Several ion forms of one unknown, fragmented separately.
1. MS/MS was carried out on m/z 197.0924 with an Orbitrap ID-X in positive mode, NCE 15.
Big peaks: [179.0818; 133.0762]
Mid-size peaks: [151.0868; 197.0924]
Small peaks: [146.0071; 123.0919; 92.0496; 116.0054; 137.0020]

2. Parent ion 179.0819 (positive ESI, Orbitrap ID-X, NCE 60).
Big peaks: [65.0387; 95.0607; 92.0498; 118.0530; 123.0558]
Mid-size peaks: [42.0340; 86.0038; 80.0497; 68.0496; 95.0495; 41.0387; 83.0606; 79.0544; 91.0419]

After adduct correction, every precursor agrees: 196.0851 from 197.0924 as [M+H]+; 196.0852 from 179.0819 as [M+H-H2O]+.
formula	C9H12N2O3
fragments	from the [M+H]+ precursor, 179.0818 C9H11N2O2+, 151.0868 C8H11N2O+, 133.0762 C8H9N2+
smiles	c1(C(=O)O)cn(C)nc1C1CCOC1
